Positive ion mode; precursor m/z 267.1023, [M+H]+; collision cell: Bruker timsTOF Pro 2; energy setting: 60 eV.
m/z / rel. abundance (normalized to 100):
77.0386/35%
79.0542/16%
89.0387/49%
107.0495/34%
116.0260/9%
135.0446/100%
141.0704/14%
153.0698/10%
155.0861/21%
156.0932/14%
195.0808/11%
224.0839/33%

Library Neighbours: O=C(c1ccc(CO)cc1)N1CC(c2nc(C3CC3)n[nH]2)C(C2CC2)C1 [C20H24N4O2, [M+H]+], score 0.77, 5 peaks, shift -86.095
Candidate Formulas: C14H15FO4 (-1.6 ppm), C8H16FN4O3P (+2.3 ppm), C17H14O3 (+2.7 ppm), C10H11FN6O2 (+8.5 ppm); 25 CHNOPSFCl formulas within 10 ppm
Formula: C17H14O3
Class: Phenylpropanoids and polyketides / Flavonoids
Groups: methoxy, benzene ring
Smiles: COc1ccc(-c2cc(=O)c3cc(C)ccc3o2)cc1
Name: 2-(4-Methoxyphenyl)-6-methyl-4H-chromen-4-one
